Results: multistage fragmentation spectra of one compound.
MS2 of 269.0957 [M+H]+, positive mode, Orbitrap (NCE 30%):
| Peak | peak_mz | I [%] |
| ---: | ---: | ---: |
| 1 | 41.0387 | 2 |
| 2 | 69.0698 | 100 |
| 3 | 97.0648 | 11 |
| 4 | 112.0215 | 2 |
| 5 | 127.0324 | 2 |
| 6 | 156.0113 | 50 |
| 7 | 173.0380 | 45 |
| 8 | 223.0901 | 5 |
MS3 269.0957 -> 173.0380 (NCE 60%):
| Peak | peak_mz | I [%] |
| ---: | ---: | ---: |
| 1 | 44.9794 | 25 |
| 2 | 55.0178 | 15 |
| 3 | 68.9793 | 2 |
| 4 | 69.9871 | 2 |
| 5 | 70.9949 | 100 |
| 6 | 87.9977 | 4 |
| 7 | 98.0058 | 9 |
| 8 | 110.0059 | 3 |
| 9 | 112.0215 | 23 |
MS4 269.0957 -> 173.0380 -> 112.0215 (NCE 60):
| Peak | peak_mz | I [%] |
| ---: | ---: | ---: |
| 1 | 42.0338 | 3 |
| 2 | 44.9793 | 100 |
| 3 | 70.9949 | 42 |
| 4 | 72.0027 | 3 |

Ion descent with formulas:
C12H17N2O3S+ -(C6H8O)-> C6H9N2O2S+ -(CH3NO2)-> C5H6NS+
Molecular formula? C12H16N2O3S. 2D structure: O=C(O)Cc1csc(CNC(=O)C2CCCC2)n1.
